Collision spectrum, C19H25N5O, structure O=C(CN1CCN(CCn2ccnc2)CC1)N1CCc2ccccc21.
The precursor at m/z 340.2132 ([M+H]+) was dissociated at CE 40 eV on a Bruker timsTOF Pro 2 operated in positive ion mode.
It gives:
small (up to 5%) | 84.081 [C5H10N+]	153.103 [C8H13N2O+]	193.146 [C10H17N4+]	243.137 [C14H17N3O+]
medium (5 to 30%) | 82.066 [C5H8N+]	83.061 [C4H7N2+]	111.092 [C6H11N2+]	132.081 [C9H10N+]
large (over 30%) | 97.077 [C5H9N2+]	112.100 [C6H12N2+]	125.108 [C7H13N2+]	272.177 [C16H22N3O+]
CCS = 258.8
